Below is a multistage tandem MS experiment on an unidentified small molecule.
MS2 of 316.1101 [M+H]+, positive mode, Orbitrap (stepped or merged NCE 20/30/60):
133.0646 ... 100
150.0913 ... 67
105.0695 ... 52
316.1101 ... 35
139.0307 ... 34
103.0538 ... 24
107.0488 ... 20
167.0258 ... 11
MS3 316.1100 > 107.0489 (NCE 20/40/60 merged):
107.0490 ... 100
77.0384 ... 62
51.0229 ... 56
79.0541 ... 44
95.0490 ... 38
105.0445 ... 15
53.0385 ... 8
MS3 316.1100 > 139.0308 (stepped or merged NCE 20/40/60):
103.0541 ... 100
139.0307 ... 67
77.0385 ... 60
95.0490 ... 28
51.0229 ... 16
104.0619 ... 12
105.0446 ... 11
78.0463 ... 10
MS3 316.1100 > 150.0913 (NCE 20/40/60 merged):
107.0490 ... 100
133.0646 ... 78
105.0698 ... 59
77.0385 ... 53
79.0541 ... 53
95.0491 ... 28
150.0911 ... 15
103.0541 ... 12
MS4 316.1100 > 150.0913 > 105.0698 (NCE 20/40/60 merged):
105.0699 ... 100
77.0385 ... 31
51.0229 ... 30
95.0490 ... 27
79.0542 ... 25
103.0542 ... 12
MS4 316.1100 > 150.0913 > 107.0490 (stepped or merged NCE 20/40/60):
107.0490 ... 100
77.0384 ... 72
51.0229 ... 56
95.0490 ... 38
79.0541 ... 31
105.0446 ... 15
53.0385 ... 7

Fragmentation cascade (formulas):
C18H19ClNO2+ -(C11H12ClNO)-> C7H7O+
C18H19ClNO2+ -(C10H11NO2)-> C8H8Cl+
C18H19ClNO2+ -(C9H7ClO)-> C9H12NO+ -(CH3NO)-> C8H9+
C18H19ClNO2+ -(C9H7ClO)-> C9H12NO+ -(C2H5N)-> C7H7O+
formula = C18H18ClNO2
smiles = C1Oc2ccccc2C1CNC(=O)CCc1cccc(Cl)c1
